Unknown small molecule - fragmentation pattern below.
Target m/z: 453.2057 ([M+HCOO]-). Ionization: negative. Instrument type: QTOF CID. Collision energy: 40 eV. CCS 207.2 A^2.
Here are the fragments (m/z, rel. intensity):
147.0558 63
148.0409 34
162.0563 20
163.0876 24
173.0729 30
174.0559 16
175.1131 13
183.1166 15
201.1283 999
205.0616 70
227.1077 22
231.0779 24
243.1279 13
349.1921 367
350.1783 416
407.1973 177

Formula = C24H28N2O4
Smiles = CC(C)c1ccc2c(c1)C1(CCO2)CC1C(=O)NCc1cccc(OCC(N)=O)c1
